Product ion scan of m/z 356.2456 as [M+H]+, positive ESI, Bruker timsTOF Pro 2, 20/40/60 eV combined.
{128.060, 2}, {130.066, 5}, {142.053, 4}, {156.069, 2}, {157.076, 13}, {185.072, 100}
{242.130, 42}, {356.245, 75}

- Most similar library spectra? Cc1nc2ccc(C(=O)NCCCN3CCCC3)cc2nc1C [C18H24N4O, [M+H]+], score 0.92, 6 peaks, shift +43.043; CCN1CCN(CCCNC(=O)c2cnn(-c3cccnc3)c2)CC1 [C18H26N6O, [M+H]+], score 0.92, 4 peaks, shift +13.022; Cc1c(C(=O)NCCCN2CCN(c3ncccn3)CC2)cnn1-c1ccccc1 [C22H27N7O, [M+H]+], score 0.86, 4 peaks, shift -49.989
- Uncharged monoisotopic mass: 355.2372
- Formula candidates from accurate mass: C20H29N5O (+3.1 ppm), C16H34FNO6 (+3.7 ppm), C19H33NO5 (+6.9 ppm); 18 CHNOPSFCl formulas within 10 ppm
- What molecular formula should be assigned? C20H29N5O
- Label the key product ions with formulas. 242.130 C14H16N3O+, 185.072 C11H9N2O+, 157.076 C10H9N2+
- Substructures: amide, tertiary amine, benzene ring, piperazine, pyrazole
- Which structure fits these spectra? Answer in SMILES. CCN1CCN(CCCNC(=O)c2ccc(-n3cc(C)cn3)cc2)CC1
- Name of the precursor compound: N-[3-(4-ethylpiperazin-1-yl)propyl]-4-(4-methyl-1H-pyrazol-1-yl)benzamide
